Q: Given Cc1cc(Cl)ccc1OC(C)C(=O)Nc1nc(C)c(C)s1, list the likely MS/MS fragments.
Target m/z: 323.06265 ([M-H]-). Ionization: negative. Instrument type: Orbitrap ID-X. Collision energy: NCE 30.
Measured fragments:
#1 128.01674, 14
#2 141.01045, 100
#3 181.04301, 9
#4 251.04053, 27
#5 323.06131, 8
